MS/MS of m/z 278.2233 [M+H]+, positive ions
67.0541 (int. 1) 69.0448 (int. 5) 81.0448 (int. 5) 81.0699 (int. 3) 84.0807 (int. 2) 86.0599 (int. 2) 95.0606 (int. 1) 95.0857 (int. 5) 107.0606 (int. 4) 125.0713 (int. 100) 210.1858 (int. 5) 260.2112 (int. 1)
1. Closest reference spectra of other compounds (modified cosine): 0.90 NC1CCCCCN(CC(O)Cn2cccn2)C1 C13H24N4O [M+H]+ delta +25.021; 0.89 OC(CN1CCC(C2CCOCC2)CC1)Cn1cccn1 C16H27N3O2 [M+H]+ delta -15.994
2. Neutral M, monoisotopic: 277.2154
3. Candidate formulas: C16H27N3O (+2.2 ppm), C14H32NO2P (-3.8 ppm), C15H32ClNO (-4.4 ppm), C9H24FN9 (+7.8 ppm); 6 CHNOPSFCl formulas within 10 ppm
4. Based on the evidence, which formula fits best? C16H27N3O
5. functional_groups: alcohol; tertiary amine; pyrrolidine; pyrazole
6. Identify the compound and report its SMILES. OC(CN1CCCC1C1CCCCC1)Cn1cccn1
7. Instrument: Bruker timsTOF Pro 2
8. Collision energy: 40 eV
9. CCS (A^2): 164.1
